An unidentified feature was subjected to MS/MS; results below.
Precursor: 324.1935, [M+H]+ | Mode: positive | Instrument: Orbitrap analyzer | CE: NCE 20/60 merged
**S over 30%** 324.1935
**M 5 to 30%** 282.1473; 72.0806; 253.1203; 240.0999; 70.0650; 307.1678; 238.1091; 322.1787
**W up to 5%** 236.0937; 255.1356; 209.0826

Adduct [M+H]+ -> M = 324.1935 - 1.0073 = 323.1862 Da
Considering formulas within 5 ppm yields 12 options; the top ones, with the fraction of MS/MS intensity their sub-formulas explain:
C14H30FN3S2 -0.9 ppm, 100%
C17H21N7 +1.2 ppm, 100%
C13H26FN3O5 +1.8 ppm, 100%
Result: C17H21N7 (+1.2 ppm, RDBE 11). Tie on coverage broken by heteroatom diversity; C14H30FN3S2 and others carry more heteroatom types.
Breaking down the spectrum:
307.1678 C17H19N6+, loss of ammonia (H3N)
282.1473 C14H16N7+, loss of C3H6
255.1356 C13H15N6+, loss of C4H7N
253.1203 C13H13N6+, loss of pyrrolidine (C4H9N)
240.0999 C11H10N7+, loss of C6H12
238.1091 C13H12N5+, loss of C4H10N2
236.0937 C13H10N5+, loss of C4H12N2
72.0806 C4H10N+, loss of C13H12N6
70.0650 C4H8N+, loss of C13H14N6; pyrrolinium (proline/pyrrolidine immonium)
Solution: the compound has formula C17H21N7 and SMILES N#Cc1c(N2CCCC2)nc(N)c2c(N)nc(N3CCCC3)cc12.
Class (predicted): Organoheterocyclic compounds > Diazanaphthalenes > Naphthyridines
